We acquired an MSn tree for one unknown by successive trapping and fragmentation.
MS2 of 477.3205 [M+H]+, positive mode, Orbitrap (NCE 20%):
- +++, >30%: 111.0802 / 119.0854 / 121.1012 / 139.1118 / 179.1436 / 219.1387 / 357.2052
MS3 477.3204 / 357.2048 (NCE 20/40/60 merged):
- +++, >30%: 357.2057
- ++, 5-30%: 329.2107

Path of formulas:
C28H45O6+, minus C6H16O2 gives C22H29O4+
- What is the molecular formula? C28H44O6
- Which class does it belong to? Steroids and steroid derivatives / Bile acids, alcohols and derivatives
- Proper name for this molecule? Ergosta-7,24(28)-dien-6-one, 2,3,14,20,22-pentahydroxy-, (2beta,3beta,5beta,22R)-
- Structure, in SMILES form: C=C(CC(O)C(C)(O)C1CCC2(O)C3=CC(=O)C4CC(O)C(O)CC4(C)C3CCC12C)C(C)C
